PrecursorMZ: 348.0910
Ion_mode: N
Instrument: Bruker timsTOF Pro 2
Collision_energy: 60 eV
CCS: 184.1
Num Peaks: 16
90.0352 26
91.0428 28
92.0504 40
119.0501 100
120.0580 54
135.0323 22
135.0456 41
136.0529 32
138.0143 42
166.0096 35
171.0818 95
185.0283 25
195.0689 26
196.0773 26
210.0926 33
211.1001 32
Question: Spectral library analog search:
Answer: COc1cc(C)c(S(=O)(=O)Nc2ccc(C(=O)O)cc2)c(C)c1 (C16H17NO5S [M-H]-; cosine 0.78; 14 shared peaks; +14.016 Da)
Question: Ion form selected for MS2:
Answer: [M-H]-
Question: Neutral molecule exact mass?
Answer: 349.0984
Question: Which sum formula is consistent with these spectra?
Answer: C17H19NO5S
Question: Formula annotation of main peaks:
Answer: 166.0096 C8H6O2S-; 138.0143 C7H6OS-; 120.0580 C8H8O-; 119.0501 C8H7O-; 92.0504 C6H6N-
Question: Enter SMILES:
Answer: CCOc1ccc(S(=O)(=O)Nc2ccc(C(=O)O)cc2)c(C)c1C
